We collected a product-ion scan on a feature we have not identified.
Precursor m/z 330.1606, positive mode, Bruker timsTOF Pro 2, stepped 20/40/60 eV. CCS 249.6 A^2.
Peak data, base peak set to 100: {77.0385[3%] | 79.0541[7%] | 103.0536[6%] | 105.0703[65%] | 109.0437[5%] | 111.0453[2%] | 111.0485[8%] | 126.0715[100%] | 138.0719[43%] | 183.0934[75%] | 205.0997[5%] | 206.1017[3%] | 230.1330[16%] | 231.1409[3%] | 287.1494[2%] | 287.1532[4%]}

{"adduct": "[M+H]+", "neutral_mass": "329.1540", "formula": "C18H20FN3O2", "rdbe": "10", "smiles": "Cc1ccc(CNC(=O)NCC(=O)Nc2cc(F)ccc2C)cc1"}
